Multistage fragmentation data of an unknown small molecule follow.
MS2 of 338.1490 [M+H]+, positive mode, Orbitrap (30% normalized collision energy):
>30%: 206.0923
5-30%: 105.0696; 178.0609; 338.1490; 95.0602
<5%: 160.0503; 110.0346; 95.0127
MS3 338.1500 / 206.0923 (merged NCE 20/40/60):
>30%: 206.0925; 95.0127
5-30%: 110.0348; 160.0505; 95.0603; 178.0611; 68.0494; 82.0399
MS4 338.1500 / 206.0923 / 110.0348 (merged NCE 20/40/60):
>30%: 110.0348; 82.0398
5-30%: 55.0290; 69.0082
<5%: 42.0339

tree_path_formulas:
C19H20N3O3+, minus C9H8O gives C10H12N3O2+
Q: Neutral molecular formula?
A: C19H19N3O3
Q: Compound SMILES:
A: Cc1ccccc1CC(=O)N1CCC(c2noc(-c3ccco3)n2)C1
